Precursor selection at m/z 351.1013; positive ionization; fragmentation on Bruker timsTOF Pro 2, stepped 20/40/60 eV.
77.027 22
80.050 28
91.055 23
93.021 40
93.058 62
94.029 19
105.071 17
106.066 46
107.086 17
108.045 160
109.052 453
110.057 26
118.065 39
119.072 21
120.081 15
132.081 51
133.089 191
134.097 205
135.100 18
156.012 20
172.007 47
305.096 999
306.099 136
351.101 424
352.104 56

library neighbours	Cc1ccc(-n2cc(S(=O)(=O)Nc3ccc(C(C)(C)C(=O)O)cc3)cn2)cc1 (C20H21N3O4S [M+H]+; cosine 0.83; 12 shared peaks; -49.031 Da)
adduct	[M+H]+
candidate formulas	C8H20ClFN6O4S (+0.3 ppm), C16H18N2O5S (+1.1 ppm), C11H16ClF5N4O (+2.1 ppm), C19H17F3OS (-3.4 ppm), C22H13F3O (+6.2 ppm); 115 CHNOPSFCl formulas within 10 ppm
formula	C16H18N2O5S
smiles	COc1ccc(S(=O)(=O)Nc2ccc(C(C)(C)C(=O)O)cc2)cn1
name	2-[4-(6-methoxypyridine-3-sulfonamido)phenyl]-2-methylpropanoic acid
